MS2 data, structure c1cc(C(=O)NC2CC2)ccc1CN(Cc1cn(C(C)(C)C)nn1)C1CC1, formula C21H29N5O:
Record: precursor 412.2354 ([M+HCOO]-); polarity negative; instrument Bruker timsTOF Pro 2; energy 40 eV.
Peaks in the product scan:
80.0497 4 C5H6N-
160.0753 4 C10H10NO-
160.0812 7
173.0861 13
213.1009 9
213.1054 7 C13H13N2O-
227.1188 16 C14H15N2O-
227.1297 29 C13H15N4-
229.1347 4 C14H17N2O-
310.1683 100 C17H20N5O-
342.1300 5
366.2327 29 C21H28N5O-
Ion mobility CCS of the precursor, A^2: 203.8
